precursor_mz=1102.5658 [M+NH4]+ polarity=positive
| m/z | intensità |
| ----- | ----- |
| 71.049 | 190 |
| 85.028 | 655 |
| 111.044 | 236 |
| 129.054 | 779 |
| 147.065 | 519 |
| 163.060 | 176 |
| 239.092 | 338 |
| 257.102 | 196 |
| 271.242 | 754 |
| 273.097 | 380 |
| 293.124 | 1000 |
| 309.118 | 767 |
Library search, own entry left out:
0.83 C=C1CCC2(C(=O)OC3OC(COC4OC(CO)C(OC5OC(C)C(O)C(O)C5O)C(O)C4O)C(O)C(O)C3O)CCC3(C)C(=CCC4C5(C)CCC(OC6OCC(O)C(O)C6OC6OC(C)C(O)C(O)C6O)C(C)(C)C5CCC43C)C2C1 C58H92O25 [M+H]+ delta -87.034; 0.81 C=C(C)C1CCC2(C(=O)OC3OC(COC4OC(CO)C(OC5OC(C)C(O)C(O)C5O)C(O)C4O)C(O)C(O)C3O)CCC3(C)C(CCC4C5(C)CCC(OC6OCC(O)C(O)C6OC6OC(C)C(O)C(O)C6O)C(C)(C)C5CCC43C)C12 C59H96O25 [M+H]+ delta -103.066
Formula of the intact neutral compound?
C50H84O25
What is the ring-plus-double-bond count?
9
Superclass/class:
Prenol lipids / Terpene glycosides
Resolved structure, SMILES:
C1(OC2C(O)C(C)OC(OCC(C)=CCCC(C)=CCCC(C)=CCCC(C)(C=C)OC3OC(CO)C(O)C(O)C3OC3OC(CO)C(O)C(O)C3O)C2O)OC(COC2OC(C)C(O)C(O)C2O)C(O)C(O)C1O
What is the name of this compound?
Capsianoside ii
Instrument:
Orbitrap ID-X
Collision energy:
20% (normalized)
